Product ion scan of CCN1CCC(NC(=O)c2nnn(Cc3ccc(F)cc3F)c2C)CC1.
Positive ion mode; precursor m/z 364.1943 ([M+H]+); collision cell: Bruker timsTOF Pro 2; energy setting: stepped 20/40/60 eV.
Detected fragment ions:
84.0813   80 = C5H10N+
110.0968   73 = C7H12N+
112.1125   550 = C7H14N+
127.0357   267 = C7H5F2+
155.1181   26 = C8H15N2O+
364.1950   999 = C18H24F2N5O+
CCS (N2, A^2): 190.3
